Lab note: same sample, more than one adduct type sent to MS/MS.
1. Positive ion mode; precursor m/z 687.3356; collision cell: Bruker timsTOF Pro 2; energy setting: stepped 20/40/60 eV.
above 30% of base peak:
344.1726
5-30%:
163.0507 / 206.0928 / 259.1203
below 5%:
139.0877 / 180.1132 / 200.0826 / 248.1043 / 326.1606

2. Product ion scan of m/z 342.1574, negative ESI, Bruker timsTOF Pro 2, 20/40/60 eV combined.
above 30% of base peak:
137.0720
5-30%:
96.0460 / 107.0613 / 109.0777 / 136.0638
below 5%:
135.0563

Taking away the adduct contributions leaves 343.1642 from 687.3356 as [2M+H]+, 343.1647 from 342.1574 as [M-H]-.
What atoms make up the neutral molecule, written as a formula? C17H21N5O3. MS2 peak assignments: from the [2M+H]+ precursor, 344.1726 C17H22N5O3+; 259.1203 C13H15N4O2+; 206.0928 C10H12N3O2+; 200.0826 C11H10N3O+; 163.0507 C8H7N2O2+. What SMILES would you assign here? C(=O)(c1ccc(C(=O)NC)nc1)N1CCOCC1c1c(C)n[nH]c1C.
